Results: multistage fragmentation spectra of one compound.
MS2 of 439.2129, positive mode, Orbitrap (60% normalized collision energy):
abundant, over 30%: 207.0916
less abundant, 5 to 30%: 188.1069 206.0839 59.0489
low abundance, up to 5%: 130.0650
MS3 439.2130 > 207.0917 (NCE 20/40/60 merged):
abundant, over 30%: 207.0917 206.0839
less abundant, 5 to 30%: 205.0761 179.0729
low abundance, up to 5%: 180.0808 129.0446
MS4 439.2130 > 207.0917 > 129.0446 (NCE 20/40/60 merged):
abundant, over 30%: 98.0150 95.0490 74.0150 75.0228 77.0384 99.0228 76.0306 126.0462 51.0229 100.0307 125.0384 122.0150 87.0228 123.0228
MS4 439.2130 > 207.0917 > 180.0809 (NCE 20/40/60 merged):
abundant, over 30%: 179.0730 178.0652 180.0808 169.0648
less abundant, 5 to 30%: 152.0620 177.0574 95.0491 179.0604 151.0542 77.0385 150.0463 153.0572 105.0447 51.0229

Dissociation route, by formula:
C27H27N4O2+ -(C13H16N2O2)-> C14H11N2+ -(C6H6)-> C8H5N2+
C27H27N4O2+ -(C13H16N2O2)-> C14H11N2+ -(CHN)-> C13H10N+
ADDUCT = [M+H]+
FORMULA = C27H26N4O2
SMILES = COCCn1cc(CC(=O)NC(c2ccccc2)c2nc3ccccc3[nH]2)c2ccccc21
NAME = N-[1H-benzimidazol-2-yl(phenyl)methyl]-2-[1-(2-methoxyethyl)-1H-indol-3-yl]acetamide
